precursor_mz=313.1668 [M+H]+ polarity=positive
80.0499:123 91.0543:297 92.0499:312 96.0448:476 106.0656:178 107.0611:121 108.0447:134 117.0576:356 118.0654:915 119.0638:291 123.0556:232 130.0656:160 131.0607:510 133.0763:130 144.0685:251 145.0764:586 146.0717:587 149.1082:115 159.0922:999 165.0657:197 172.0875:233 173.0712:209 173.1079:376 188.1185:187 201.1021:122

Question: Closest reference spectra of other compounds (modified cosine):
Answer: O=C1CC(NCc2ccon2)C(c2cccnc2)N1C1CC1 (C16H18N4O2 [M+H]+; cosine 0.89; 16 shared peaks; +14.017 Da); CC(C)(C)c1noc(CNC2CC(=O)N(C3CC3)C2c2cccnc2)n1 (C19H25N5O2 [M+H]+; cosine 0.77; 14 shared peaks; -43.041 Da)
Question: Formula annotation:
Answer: C17H20N4O2
Question: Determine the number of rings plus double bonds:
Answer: 10
Question: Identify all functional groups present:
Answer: lactam; secondary amine; pyridine
Question: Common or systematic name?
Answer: (4R,5S)-1-cyclopropyl-4-{[(5-methyl-1,2-oxazol-3-yl)methyl]amino}-5-(pyridin-3-yl)pyrrolidin-2-one
Question: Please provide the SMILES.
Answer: Cc1cc(CNC2CC(=O)N(C3CC3)C2c2cccnc2)no1
Question: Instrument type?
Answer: Bruker timsTOF Pro 2
Question: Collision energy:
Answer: 40 eV
Question: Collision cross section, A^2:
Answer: 175.5
